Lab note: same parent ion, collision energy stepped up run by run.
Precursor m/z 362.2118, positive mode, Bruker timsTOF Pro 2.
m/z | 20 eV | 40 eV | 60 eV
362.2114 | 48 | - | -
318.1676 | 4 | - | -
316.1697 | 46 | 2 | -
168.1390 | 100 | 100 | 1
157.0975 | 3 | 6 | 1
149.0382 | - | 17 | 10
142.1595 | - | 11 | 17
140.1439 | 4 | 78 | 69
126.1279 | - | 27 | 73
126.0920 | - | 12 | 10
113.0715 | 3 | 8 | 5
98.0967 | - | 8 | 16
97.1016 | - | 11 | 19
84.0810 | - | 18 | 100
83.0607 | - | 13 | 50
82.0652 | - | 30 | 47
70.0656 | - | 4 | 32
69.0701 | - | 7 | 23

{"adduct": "[M+H]+", "fragments": "316.1697 C14H26N3O3S+, 149.0382 C4H9N2O2S+, 142.1595 C9H20N+, 140.1439 C9H18N+, 126.1279 C8H16N+, 126.0920 C7H12NO+, 98.0967 C6H12N+, 97.1016 C7H13+", "formula": "C16H31N3O4S", "smiles": "C1CC(C(C)(C)C)CCN1S(=O)(=O)N1CCN(C(=O)OCC)CC1"}
